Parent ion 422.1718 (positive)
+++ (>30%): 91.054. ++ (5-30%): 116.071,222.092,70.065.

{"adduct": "[M+H]+", "neutral_mass": "421.1638", "candidate_formulas": "C24H27N3S2 (-0.3 ppm), C23H23N3O5 (+1.8 ppm), C13H29FN3O9P (+4.7 ppm); 153 CHNOPSFCl formulas within 10 ppm", "formula": "C23H23N3O5", "fragments": "222.092 C15H12NO+; 116.071 C5H10NO2+; 91.054 C7H7+; 70.065 C4H8N+", "smiles": "C(NC(=O)C1c2ccccc2C(=O)N1Cc1ccccc1)C(=O)N1CCCC1C(=O)O", "instrument": "Bruker timsTOF Pro 2", "collision_energy": "40 eV", "ccs": "196.1"}
